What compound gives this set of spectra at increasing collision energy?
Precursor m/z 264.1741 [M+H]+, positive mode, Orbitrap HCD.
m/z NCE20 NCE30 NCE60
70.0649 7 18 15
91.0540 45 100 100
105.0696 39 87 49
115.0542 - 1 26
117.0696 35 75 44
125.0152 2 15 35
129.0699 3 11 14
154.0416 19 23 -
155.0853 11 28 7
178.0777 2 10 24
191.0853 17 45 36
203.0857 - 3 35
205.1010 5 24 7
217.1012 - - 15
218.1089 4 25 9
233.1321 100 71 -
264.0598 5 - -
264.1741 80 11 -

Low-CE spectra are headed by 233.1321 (C18H17+); high-CE spectra are headed by 91.0540 (C7H7+).
- Interpreted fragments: 233.1321 C18H17+; 218.1089 C17H14+; 217.1012 C17H13+; 205.1010 C16H13+; 203.0857 C16H11+; 191.0853 C15H11+; 178.0777 C14H10+; 155.0853 C12H11+
- Which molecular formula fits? C19H21N
- To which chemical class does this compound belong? Benzenoids > Dibenzocycloheptenes
- Enter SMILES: CNCCC=C1c2ccccc2CCc2ccccc21
- Title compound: nortriptyline
